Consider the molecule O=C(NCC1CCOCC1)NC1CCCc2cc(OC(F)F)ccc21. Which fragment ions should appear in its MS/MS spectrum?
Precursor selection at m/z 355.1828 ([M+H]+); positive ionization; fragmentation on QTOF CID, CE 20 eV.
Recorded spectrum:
99.0813	51
116.1079	108
142.0874	29
159.1142	63
197.0780	999
355.1835	72
CCS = 180.7
